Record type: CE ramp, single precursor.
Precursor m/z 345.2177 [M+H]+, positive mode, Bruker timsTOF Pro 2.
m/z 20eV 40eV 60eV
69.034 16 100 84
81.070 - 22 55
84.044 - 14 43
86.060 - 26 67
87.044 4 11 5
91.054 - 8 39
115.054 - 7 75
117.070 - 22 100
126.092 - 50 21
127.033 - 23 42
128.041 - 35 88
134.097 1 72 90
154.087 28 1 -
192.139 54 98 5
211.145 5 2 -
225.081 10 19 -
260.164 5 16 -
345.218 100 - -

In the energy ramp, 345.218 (C20H29N2O3+) starts as the base peak and 117.070 (C9H9+) ends as it.
FRAGMENTS	260.164 C16H22NO2+, 225.081 C14H11NO2+, 192.139 C12H18NO+, 154.087 C8H12NO2+, 134.097 C9H12N+, 126.092 C7H12NO+, 117.070 C9H9+, 115.054 C9H7+
FORMULA	C20H28N2O3
SMILES	CC1COC(c2ccccc2)C(C)N1C(=O)CCCNC(=O)C1CC1
